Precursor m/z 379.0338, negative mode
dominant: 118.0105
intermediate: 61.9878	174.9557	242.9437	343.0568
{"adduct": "[M+Cl]-", "formula": "C14H14F2N2O4S", "smiles": "O=S(=O)(NCc1cc(C(F)F)on1)c1ccc2c(c1)CCCO2", "instrument": "Orbitrap ID-X", "collision_energy": "15% (normalized)"}
